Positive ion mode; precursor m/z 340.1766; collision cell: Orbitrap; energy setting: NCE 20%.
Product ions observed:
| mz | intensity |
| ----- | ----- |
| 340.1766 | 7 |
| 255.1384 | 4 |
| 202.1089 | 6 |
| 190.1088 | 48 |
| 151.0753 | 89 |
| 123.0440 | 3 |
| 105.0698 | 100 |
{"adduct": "[M+H]+", "candidate_formulas": "C18H21N5O2 (-0.6 ppm), C10H23ClFN9O (-1.4 ppm), C15H27F2NO3S (+4.0 ppm); 16 CHNOPSFCl formulas within 5 ppm", "formula": "C18H21N5O2", "precursor_ion": "C18H22N5O2+", "fragments": "255.1384 C17H19O2+; 202.1089 C10H12N5+; 190.1088 C9H12N5+; 151.0753 C9H11O2+; 105.0698 C8H9+", "rdbe": "11", "smiles": "CCOc1cccc(CNc2nn[nH]n2)c1OCc1ccc(C)cc1", "name": "N-{3-ethoxy-2-[(4-methylbenzyl)oxy]benzyl}-2H-tetrazol-5-amine"}
